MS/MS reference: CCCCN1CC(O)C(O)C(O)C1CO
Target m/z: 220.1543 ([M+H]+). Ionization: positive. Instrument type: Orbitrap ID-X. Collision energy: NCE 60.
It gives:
+++ [> 30 %]	41.0384 [C3H5+]	44.0493 [C2H6N+]	57.0332 [C3H5O+]	57.0696 [C4H9+]	58.0648 [C3H8N+]	60.0441 [C2H6NO+]	68.0491 [C4H6N+]	69.0331 [C4H5O+]	80.0490 [C5H6N+]	82.0647 [C5H8N+]	86.0596 [C4H8NO+]
++ [5–30 %]	100.0752 [C5H10NO+]
